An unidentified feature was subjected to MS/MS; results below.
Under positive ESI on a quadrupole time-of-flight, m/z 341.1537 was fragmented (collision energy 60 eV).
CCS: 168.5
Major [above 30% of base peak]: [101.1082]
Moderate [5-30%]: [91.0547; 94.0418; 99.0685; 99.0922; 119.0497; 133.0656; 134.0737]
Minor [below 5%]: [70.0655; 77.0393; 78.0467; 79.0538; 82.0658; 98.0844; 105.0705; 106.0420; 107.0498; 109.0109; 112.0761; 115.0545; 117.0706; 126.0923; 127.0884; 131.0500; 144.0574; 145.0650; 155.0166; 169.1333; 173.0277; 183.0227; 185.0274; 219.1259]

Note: [M+H]+ assumed; M = 341.1537 - 1.0073 = 340.1464 Da.
formula_candidates=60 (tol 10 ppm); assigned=C16H24N2O4S; error=+2.2 ppm; rdbe=6
Assign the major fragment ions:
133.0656 C9H9O+, loss of C7H16N2O3S
119.0497 C8H7O+, loss of C8H18N2O3S
101.1082 C5H13N2+, loss of C11H12O4S
99.0922 C5H11N2+, loss of C11H14O4S
99.0685 C5H9NO+, loss of C11H16NO3S
94.0418 C6H6O+, loss of C10H19N2O3S
91.0547 C7H7+, loss of C9H18N2O4S
Confirmed: CN1CCN(C(=O)CCCOc2ccc(S(C)(=O)=O)cc2)CC1 (C16H24N2O4S).
